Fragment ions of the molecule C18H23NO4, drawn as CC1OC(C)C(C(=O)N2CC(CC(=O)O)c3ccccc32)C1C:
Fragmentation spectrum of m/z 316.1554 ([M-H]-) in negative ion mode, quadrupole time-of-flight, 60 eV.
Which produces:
MAJOR: [116.051	130.066]
MODERATE: [128.050	132.082	144.046	158.061]
MINOR: [95.051	115.056]
CCS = 183.3
